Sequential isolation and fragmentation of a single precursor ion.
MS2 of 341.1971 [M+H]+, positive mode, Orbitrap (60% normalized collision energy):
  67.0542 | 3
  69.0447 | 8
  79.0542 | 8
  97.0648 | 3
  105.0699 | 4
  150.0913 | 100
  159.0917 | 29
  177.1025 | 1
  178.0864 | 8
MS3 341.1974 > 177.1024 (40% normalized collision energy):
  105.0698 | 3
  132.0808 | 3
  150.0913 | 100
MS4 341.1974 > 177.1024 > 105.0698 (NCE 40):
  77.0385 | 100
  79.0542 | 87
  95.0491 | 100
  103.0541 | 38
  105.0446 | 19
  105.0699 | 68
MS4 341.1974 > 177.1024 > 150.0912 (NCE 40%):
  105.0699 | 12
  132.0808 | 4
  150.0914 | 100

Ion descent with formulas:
C19H25N4O2+ -(C9H12N2O)-> C10H13N2O+ -(CHN)-> C9H12NO+
Q: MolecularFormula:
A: C19H24N4O2
Q: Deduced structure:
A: O=C(NC1CC(Cn2ccnc2)CC1O)c1cc2c(cn1)CCCC2
